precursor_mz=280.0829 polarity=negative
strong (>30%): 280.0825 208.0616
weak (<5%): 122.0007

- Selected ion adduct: [M-H]-
- Formula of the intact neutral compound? C13H15NO6
- What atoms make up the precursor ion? C13H14NO6-
- Annotate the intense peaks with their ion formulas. 208.0616 C10H10NO4-
- Moieties: carboxylic acid; amide; methoxy; benzene ring
- Please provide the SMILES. COc1cc(C(=O)NCCC(=O)O)cc2c1OCCO2
- Instrument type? Bruker timsTOF Pro 2
- Energy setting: 20/40/60 eV combined
- Collision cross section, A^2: 177.6
